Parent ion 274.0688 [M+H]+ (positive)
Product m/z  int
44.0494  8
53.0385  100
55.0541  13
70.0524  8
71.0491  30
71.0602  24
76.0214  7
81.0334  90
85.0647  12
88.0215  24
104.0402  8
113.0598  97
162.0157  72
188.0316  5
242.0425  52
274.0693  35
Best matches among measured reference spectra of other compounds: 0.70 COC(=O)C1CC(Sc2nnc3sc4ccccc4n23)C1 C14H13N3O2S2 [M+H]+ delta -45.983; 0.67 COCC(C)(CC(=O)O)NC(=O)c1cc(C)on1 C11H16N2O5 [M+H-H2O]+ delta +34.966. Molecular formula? C10H15N3O2S2. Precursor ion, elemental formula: C10H16N3O2S2+. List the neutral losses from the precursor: CH4O (methanol) to 242.0425. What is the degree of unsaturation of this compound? 5. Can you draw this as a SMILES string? COC(=O)C(Sc1nnc(N(C)C)s1)C1CC1. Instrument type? Orbitrap ID-X. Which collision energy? merged NCE 20/30/60.
